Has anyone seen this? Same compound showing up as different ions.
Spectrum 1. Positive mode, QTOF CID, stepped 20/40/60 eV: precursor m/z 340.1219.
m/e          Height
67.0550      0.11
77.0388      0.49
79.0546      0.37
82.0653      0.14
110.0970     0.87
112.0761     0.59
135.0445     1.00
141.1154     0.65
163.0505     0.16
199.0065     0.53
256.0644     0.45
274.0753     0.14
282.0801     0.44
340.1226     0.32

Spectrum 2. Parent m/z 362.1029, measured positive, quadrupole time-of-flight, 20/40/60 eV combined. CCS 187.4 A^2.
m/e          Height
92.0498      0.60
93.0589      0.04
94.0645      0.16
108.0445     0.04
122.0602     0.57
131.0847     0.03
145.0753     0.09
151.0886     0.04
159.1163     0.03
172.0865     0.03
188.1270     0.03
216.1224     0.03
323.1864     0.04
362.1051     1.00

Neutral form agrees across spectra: 339.1146 from 340.1219 as [M+H]+; 339.1137 from 362.1029 as [M+Na]+.
{"formula": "C16H21NO5S", "fragments": "from the [M+Na]+ precursor, 122.0602 C7H8NO+; 94.0645 C6H8N+; 93.0589 C6H7N+; 92.0498 C6H6N+", "smiles": "Cc1ccc(S(=O)(=O)N2CC3(CCC3)OCC2C)cc1C(=O)O"}
